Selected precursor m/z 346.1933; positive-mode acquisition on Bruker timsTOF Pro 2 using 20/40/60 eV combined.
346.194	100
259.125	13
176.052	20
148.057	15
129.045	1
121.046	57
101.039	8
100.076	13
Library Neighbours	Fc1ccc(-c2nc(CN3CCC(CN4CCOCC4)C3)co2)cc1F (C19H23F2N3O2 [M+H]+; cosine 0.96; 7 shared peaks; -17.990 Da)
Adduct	[M+H]+
Formula	C19H24FN3O2
Precursor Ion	C19H25FN3O2+
Smiles	Fc1ccc(-c2nc(CN3CCC(CN4CCOCC4)C3)co2)cc1
